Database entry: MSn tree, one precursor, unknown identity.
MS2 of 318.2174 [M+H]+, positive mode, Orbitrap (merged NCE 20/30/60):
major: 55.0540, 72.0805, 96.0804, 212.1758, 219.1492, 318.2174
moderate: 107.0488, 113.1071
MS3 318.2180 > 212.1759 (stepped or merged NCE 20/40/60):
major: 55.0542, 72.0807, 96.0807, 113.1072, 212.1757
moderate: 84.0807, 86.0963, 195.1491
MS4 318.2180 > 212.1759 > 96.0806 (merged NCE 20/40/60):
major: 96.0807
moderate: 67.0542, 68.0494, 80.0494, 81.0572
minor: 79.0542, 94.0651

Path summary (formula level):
C18H28N3O2+ -(C7H6O)-> C11H22N3O+ -(C5H12N2O)-> C6H10N+
- Identify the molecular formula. C18H27N3O2
- Structure, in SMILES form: CC(C)C(N)C(=O)N1CCC2(CC1)CNCc1ccccc1O2
